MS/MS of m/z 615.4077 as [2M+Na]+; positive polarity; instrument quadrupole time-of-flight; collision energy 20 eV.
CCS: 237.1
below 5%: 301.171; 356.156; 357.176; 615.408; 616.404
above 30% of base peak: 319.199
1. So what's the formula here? C16H28N2O3
2. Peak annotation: 319.199 C16H28N2NaO3+
